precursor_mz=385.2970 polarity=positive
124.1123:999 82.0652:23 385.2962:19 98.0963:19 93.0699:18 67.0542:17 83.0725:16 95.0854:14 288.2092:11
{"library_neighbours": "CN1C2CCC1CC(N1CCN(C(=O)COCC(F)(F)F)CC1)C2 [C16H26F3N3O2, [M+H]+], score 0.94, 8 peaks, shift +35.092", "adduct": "[M+H]+", "formula": "C23H36N4O", "fragments": "124.1123 C8H14N+", "smiles": "Cc1ccccc1CNC(=O)C(C)N1CCN(C2CC3CCC(C2)N3C)CC1", "name": "2-(4-{8-methyl-8-azabicyclo[3.2.1]octan-3-yl}piperazin-1-yl)-N-[(2-methylphenyl)methyl]propanamide", "instrument": "Bruker timsTOF Pro 2", "collision_energy": "40 eV", "ccs": "195.8"}
